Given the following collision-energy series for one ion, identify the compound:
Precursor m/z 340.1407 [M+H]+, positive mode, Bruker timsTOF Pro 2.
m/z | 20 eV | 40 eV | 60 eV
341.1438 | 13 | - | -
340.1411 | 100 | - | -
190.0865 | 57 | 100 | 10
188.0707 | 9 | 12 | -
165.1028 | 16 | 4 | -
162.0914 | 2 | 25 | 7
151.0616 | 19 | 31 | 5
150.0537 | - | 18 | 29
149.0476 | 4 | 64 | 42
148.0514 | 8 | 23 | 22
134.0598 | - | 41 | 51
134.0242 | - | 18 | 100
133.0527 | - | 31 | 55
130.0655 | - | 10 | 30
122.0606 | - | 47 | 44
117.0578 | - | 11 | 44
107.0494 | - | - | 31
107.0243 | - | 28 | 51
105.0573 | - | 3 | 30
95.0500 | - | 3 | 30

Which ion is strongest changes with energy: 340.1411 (C17H18N5O3+) at the low end, 134.0242 (C7H4NO2+) at the high end.
1. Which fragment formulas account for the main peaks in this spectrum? 190.0865 C11H12NO2+; 188.0707 C11H10NO2+; 165.1028 C9H13N2O+; 162.0914 C10H12NO+; 151.0616 C6H7N4O+; 150.0537 C8H8NO2+; 149.0476 C6H5N4O+; 148.0514 C7H6N3O+
2. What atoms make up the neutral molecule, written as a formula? C17H17N5O3
3. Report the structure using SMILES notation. COc1ccc(N2CC(Nc3ncnc4onc(C)c34)CC2=O)cc1
